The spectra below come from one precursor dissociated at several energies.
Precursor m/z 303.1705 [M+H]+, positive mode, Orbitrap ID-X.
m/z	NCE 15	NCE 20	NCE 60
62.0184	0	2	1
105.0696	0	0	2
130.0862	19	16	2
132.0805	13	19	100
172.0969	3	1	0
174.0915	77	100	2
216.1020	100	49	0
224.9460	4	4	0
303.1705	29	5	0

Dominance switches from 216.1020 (C13H14NO2+) to 132.0805 (C9H10N+) across the collision energy range.
Identify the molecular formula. C17H22N2O3
Write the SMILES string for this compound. CC(=O)N1CCc2ccccc2C1CC(=O)N1CC(C)(O)C1
